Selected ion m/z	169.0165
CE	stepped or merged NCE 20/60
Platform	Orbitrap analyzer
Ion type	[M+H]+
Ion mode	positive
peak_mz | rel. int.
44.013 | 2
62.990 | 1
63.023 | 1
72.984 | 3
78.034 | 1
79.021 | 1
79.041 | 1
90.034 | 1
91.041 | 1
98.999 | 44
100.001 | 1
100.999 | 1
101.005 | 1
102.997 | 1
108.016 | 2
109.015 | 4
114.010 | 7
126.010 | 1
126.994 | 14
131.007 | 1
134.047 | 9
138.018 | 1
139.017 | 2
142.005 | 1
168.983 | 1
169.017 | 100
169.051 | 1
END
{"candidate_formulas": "C4H8O5S (-0.1 ppm), C7H5ClN2O (+1.1 ppm), C6H5N2O2P (+2.1 ppm)", "formula": "C7H5ClN2O", "fragments": "134.047 C7H6N2O+", "name": "Zoxazolamine", "smiles": "Nc1nc2cc(Cl)ccc2o1"}
